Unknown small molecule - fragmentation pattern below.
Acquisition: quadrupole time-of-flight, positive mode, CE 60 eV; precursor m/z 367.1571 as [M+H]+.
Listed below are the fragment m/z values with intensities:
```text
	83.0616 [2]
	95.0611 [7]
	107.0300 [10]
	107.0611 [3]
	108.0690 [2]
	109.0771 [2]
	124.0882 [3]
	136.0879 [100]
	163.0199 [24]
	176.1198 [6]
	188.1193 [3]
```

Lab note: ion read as [M+H]+, so M = 367.1571 - 1.0073 = 366.1498 Da.
Mass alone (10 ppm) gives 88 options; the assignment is C20H19FN4O2, error +1.7 ppm, RDBE 13.
Going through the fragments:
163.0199 C9H4FO2+, loss of C11H16N4
107.0300 C7H4F+, loss of C13H16N4O2
The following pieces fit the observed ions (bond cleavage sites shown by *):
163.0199 *C(=O)c1cc2cc(F)ccc2o1
The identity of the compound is Cc1cc(N2CC3C(C2)C3NC(=O)c2cc3cc(F)ccc3o2)nc(C)n1, formula C20H19FN4O2.
